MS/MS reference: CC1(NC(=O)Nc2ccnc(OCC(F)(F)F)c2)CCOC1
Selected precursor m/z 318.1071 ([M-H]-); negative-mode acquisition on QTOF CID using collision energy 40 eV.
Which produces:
low abundance | 103.030
less abundant | 171.038	191.044
abundant | 151.032
CCS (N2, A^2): 175.0
